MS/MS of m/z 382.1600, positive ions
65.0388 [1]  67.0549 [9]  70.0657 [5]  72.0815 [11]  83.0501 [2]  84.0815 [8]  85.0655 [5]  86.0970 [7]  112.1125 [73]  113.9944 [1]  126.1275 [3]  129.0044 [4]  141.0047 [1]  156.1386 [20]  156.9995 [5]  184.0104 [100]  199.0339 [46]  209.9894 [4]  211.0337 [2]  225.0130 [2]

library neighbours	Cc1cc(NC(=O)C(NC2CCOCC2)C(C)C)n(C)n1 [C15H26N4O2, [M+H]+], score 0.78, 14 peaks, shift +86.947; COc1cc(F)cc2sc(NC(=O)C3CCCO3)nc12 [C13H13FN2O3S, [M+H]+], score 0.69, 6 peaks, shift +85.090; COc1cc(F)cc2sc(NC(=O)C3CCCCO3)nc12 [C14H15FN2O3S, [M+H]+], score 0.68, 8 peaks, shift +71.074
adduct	[M+H]+
formula	C18H24FN3O3S
precursor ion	C18H25FN3O3S+
smiles	COc1cc(F)cc2sc(NC(=O)C(NC3CCOCC3)C(C)C)nc12
instrument	Bruker timsTOF Pro 2
collision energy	60 eV
ccs	195.7
